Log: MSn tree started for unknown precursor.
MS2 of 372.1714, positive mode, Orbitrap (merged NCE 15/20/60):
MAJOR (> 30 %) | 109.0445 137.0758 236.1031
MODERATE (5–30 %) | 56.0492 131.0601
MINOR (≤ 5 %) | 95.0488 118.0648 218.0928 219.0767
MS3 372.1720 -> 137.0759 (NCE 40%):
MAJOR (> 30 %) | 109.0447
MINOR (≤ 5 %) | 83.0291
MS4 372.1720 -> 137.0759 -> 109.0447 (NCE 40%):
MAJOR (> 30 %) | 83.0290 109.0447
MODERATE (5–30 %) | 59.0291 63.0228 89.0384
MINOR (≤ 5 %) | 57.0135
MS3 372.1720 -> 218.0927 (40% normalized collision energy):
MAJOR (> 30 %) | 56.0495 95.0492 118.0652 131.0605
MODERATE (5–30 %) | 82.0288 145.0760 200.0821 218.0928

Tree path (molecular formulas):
C20H23FN3O3+ -(C11H13N3O3)-> C9H10F+ -(C2H4)-> C7H6F+
C20H23FN3O3+ -(C9H11FO)-> C11H12N3O2+
- By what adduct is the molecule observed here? [M+H]+
- Molecular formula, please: C20H22FN3O3
- SMILES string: c1c(F)cccc1C(C)(C)NCC(O)Cn1c(-c2ccccc2)noc1=O
